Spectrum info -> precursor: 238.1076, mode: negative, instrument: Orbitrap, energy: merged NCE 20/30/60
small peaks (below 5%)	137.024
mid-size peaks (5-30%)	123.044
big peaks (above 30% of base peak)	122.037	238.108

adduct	[M-H]-
neutral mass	239.1158
candidate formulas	C7H18ClN5O2 (-0.1 ppm), C13H18FNS (+2.0 ppm), C10H19F2NOS (-2.8 ppm), C12H17NO4 (-3.7 ppm); 5 CHNOPSFCl formulas within 5 ppm
formula	C12H17NO4
smiles	CCOC(=O)C(C)(N)Cc1ccc(O)c(O)c1
name	Methyldopate
